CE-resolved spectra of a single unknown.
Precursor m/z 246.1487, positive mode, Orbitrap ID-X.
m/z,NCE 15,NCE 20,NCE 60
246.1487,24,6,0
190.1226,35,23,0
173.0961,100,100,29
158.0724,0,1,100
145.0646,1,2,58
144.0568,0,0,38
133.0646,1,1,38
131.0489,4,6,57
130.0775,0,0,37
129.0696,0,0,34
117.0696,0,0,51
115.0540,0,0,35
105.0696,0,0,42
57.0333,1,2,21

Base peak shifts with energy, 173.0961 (C12H13O+) first, then 158.0724 (C11H10O+) at the top of the ramp.
ADDUCT	[M+H]+
FRAGMENTS	190.1226 C12H16NO+, 173.0961 C12H13O+, 158.0724 C11H10O+, 145.0646 C10H9O+, 144.0568 C10H8O+, 133.0646 C9H9O+, 131.0489 C9H7O+, 130.0775 C10H10+
FORMULA	C15H19NO2
SMILES	CCC(=O)NCC1CC1c1cccc2c1CCO2
NAME	Tasimelteon
